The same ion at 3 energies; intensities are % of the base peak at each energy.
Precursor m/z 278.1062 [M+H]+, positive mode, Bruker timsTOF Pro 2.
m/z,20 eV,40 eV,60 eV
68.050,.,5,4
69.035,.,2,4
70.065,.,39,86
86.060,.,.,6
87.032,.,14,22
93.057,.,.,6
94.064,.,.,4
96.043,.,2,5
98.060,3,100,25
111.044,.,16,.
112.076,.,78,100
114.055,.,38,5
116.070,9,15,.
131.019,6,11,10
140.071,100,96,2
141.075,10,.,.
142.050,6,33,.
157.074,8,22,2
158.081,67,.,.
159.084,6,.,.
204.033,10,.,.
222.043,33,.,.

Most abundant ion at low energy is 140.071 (C7H10NO2+); at high energy it is 112.076 (C6H10NO+).
Give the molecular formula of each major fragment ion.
222.043 C7H12NO5S+; 158.081 C7H12NO3+; 157.074 C7H11NO3+; 142.050 C6H8NO3+; 140.071 C7H10NO2+; 116.070 C5H10NO2+; 114.055 C5H8NO2+; 112.076 C6H10NO+
Composition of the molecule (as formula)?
C11H19NO5S
Propose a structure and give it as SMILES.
CC(C)(C)S(=O)(=O)CC(=O)N1CCC(C(=O)O)C1
